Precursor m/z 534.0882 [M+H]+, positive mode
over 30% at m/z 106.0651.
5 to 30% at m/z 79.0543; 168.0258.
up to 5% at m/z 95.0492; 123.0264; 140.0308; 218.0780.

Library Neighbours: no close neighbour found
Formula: C23H15F8N3OS
Precursor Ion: C23H16F8N3OS+
Fragments: 168.0258 C8H4F2NO+, 106.0651 C7H8N+, 79.0543 C6H7+
Instrument: Orbitrap ID-X
Collision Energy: NCE 60%
